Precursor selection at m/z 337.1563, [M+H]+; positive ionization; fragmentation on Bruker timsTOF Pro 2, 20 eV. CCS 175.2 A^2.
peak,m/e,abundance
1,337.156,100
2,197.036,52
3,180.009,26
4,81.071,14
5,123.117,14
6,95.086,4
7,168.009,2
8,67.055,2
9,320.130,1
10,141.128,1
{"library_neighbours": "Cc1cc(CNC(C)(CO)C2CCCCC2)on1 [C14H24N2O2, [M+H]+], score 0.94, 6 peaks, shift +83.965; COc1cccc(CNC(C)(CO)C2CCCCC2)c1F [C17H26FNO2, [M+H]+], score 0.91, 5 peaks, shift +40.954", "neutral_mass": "336.1483", "candidate_formulas": "C14H22F2N2O5 (-1.9 ppm), C15H23F3N2OS (+2.1 ppm), C18H17FN6 (-2.5 ppm), C10H18F2N8O3 (+6.0 ppm); 49 CHNOPSFCl formulas within 10 ppm", "formula": "C15H23F3N2OS", "precursor_ion": "C15H24F3N2OS+", "smiles": "Cc1nc(C(F)(F)F)c(CNC(CCO)C2CCCCC2)s1"}
